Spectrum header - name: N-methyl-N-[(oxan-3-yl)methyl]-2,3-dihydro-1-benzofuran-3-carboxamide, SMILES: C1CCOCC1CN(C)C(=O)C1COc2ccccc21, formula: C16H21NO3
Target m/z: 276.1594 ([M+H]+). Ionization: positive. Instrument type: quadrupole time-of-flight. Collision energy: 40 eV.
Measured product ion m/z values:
79.054 : 22
81.070 : 45
91.054 : 824
119.050 : 1000
130.123 : 82
Ion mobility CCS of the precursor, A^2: 162.5
